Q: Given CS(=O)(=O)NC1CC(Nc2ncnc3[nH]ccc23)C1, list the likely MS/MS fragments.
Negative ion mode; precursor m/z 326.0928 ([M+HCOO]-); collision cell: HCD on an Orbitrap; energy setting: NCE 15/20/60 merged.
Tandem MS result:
strong (>30%): 133.052 [C6H5N4-] 280.087 [C11H14N5O2S-]
medium (5-30%): 44.998 91.030 93.996 [CH4NO2S-] 146.028 [C5H8NO2S-]
weak (<5%): 106.041 159.067 [C8H7N4-]
